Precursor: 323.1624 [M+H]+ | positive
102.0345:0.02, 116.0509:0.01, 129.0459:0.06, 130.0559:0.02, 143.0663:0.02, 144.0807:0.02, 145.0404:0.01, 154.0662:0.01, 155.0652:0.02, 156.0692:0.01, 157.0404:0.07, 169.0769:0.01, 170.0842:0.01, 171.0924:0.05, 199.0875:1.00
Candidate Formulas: C17H18N6O (+2.8 ppm), C13H26N2O5S (-3.5 ppm), C11H23ClN6O3 (+9.6 ppm); 38 CHNOPSFCl formulas within 10 ppm
Formula: C17H18N6O
Groups: amide; aniline nitrogen; nitrile; benzene ring; pyrrolidine
Smiles: N#Cc1cc(C(=O)Nc2n[nH]c(C3CC3)n2)ccc1N1CCCC1
Instrument: Bruker timsTOF Pro 2
Collision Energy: stepped 20/40/60 eV
Ccs: 184.8
